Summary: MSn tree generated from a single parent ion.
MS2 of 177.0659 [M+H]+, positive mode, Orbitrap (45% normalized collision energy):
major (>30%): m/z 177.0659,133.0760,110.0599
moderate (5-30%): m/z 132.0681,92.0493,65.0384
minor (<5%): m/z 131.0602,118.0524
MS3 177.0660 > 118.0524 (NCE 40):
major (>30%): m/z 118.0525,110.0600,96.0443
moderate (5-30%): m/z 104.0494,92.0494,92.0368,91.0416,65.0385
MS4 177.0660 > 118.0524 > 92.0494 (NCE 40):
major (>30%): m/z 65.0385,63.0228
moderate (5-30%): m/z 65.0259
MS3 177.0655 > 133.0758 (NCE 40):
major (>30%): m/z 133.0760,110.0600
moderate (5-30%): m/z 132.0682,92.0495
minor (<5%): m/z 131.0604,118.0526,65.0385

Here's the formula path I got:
C9H9N2O2+ -(C2H3O2)-> C7H6N2+ -(CN)-> C6H6N+
C9H9N2O2+ -(CO2)-> C8H9N2+
Q: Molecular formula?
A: C9H8N2O2
Q: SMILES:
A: Cc1ccn2c(C(=O)O)cnc2c1
